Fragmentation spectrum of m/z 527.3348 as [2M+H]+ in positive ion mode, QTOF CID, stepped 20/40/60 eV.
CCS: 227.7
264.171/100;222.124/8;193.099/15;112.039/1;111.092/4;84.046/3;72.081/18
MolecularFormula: C14H21N3O2
Product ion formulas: 264.171 C14H22N3O2+, 222.124 C11H16N3O2+, 193.099 C10H13N2O2+, 111.092 C6H11N2+, 72.081 C4H10N+
In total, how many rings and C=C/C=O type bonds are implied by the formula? 6
Annotation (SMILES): CC(C)N1CC(C(=O)N(CCC#N)C2CC2)CC1=O
